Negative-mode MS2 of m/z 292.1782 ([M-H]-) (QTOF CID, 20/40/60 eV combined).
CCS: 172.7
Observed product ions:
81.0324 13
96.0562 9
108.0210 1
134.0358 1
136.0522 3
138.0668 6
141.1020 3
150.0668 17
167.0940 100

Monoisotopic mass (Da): 293.1852
PRECURSOR_FORMULA: C14H22N5O2-
Label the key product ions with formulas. 167.0940 C7H11N4O-, 150.0668 C7H8N3O-, 96.0562 C4H6N3-
Looking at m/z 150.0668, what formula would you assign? C7H8N3O-
m/z 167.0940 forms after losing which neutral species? C7H11NO
Based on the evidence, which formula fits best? C14H23N5O2
Index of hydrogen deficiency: 6
Identify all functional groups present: amide, urea, pyrazole
Structure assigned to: 3-[(cyclohexylcarbamoyl)amino]-N-(1-methyl-1H-pyrazol-3-yl)propanamide
Report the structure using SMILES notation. Cn1ccc(NC(=O)CCNC(=O)NC2CCCCC2)n1
